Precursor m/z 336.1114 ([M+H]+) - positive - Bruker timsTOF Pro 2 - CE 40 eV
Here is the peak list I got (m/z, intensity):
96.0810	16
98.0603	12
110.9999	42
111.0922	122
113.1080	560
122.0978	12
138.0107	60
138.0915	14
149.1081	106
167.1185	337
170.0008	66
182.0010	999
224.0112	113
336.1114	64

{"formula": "C16H18ClN3O3", "smiles": "O=C(CCn1c(=O)oc2cc(Cl)ccc21)N1CC2CNCC2C1"}
